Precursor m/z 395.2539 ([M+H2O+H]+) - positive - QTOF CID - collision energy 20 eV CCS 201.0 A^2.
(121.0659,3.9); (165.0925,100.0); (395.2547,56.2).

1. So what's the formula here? C21H32N2O4
2. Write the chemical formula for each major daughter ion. 165.0925 C10H13O2+; 121.0659 C8H9O+
3. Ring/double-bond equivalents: 7
4. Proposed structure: COc1ccc(CCC(=O)N2CCC(CN3CCOCC3)CC2)cc1OC
